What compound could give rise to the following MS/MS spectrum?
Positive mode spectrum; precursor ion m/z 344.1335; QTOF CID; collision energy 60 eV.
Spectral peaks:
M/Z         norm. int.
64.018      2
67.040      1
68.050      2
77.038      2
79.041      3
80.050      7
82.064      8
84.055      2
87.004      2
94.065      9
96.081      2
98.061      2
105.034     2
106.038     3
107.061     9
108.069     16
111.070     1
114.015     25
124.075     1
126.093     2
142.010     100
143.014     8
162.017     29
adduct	[M+H]+
formula	C14H16F3N5O2
smiles	COC1CN(C(=O)c2c[nH]c(C(F)(F)F)c2)CC1c1cn(C)nn1
